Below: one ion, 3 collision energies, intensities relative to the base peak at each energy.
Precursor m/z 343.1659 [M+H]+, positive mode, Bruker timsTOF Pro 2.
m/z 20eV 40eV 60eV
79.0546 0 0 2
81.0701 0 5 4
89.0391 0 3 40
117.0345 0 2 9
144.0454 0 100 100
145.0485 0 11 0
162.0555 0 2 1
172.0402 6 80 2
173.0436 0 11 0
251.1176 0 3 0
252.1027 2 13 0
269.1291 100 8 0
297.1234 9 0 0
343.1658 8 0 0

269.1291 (C16H17N2O2+) rules the low-energy spectrum, and 144.0454 (C9H6NO+) rules the high-energy one.
Question: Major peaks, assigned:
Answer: 269.1291 C16H17N2O2+; 252.1027 C16H14NO2+; 172.0402 C10H6NO2+; 144.0454 C9H6NO+; 89.0391 C7H5+
Question: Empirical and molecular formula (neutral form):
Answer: C19H22N2O4
Question: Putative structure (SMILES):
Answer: CCOC(=O)C1(NC(=O)c2cc3ccccc3c(=O)[nH]2)CCCCC1
Question: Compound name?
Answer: ethyl 1-(1-oxo-1,2-dihydroisoquinoline-3-amido)cyclohexane-1-carboxylate
